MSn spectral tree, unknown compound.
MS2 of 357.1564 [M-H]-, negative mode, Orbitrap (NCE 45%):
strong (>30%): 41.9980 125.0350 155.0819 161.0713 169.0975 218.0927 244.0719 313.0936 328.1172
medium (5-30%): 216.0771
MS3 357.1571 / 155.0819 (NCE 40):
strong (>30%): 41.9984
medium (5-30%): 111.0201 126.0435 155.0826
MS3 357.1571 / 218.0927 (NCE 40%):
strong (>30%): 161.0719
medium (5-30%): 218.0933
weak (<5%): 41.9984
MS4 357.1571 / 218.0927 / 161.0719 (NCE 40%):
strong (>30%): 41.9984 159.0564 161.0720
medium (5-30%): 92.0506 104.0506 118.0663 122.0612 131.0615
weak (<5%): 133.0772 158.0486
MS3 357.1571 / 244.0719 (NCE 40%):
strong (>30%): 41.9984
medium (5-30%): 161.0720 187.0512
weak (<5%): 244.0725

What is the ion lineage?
C18H21N4O4-, minus C11H10N2O2 gives C7H11N2O2-
C18H21N4O4-, minus C7H9NO2 gives C11H12N3O2-, minus C2H3NO gives C9H9N2O-
C18H21N4O4-, minus C6H11NO gives C12H10N3O3-
1. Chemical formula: C18H22N4O4
2. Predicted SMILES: CCC1(CC)NC(=O)N(CC(=O)Nc2ccc3c(c2)C(=O)NCC3)C1=O
